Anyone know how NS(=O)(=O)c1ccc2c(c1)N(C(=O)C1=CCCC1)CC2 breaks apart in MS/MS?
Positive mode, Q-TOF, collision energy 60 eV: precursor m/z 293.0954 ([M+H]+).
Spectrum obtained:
peak_mz,Rel. Int.,ion
95.0497,1.00,C6H7O+
117.0577,0.07,C8H7N+
118.0655,0.06,C8H8N+
128.0625,0.11,
129.0698,0.08,
141.0706,0.06,
142.0772,0.05,
